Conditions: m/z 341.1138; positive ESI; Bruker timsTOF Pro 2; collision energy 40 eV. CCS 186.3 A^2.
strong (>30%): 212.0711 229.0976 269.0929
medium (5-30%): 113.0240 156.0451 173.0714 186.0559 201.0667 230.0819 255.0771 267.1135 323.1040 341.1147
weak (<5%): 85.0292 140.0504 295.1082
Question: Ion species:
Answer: [M+H]+
Question: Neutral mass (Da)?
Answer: 340.1059
Question: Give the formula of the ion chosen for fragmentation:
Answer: C18H17N2O5+
Question: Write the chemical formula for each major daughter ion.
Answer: 269.0929 C15H13N2O3+; 229.0976 C13H13N2O2+; 212.0711 C13H10NO2+
Question: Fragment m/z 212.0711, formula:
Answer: C13H10NO2+
Question: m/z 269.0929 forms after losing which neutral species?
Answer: C3H4O2
Question: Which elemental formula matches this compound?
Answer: C18H16N2O5
Question: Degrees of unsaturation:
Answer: 12
Question: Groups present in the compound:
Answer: carboxylic acid, amide, benzene ring, pyridine
Question: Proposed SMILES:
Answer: O=C(O)C1CC1C(=O)Nc1cccc(-c2ccc3c(c2)OCCO3)n1
